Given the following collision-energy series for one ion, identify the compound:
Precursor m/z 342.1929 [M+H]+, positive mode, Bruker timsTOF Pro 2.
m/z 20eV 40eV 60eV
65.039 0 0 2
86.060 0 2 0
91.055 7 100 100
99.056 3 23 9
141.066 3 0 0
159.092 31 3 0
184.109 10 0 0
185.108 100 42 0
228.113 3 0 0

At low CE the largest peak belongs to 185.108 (C12H13N2+); by high CE, 91.055 (C7H7+) is largest.
{"fragments": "185.108 C12H13N2+; 184.109 C8H14N3O2+; 159.092 C10H11N2+; 99.056 C4H7N2O+; 91.055 C7H7+", "formula": "C18H23N5O2", "smiles": "CC(NC(=O)N1CCNC(=O)CC1)c1cnn(Cc2ccccc2)c1"}
